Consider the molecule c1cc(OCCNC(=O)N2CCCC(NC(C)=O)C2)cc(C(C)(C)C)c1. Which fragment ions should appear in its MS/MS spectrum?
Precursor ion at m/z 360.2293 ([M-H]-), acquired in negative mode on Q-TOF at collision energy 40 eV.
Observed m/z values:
133.066	7	C9H9O-
134.072	3	C7H8N3-
141.103	11	C7H13N2O-
149.097	100	C10H13O-
Ion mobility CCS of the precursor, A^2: 194.0
